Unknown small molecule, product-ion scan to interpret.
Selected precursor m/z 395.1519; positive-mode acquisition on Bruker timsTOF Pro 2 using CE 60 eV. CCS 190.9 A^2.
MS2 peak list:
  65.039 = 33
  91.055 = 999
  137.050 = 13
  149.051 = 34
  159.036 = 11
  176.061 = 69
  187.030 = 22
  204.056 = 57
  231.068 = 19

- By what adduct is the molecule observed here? [M+H]+
- Which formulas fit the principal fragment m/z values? 91.055 C7H7+
- How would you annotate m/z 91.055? C7H7+
- Seeing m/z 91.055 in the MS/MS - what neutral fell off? C14H13FN4O3
- Any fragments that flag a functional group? 91.055 = benzyl/tropylium
- Formula: C21H19FN4O3
- Substructures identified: alcohol; benzene ring; pyrazole; pyrimidine; aryl fluoride
- Resolved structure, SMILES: O=c1c2cnn(-c3ccc(F)cc3)c2ncn1CC(O)COCc1ccccc1
- What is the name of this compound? 5-[3-(benzyloxy)-2-hydroxypropyl]-1-(4-fluorophenyl)-1H,4H,5H-pyrazolo[3,4-d]pyrimidin-4-one
